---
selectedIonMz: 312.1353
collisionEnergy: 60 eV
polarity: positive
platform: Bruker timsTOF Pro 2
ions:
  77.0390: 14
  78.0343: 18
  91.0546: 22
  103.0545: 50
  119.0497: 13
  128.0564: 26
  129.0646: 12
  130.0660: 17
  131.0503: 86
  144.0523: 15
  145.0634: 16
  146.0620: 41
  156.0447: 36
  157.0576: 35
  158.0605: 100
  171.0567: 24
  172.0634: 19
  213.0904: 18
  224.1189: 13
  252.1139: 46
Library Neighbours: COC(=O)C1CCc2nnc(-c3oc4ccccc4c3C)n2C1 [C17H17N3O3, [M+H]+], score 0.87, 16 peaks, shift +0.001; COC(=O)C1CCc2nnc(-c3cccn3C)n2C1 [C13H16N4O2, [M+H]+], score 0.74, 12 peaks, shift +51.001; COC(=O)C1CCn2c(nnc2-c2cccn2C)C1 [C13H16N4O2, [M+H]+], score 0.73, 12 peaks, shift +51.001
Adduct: [M+H]+
Neutral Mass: 311.1270
Formula: C17H17N3O3
Smiles: COC(=O)C1CCn2c(nnc2-c2oc3ccccc3c2C)C1
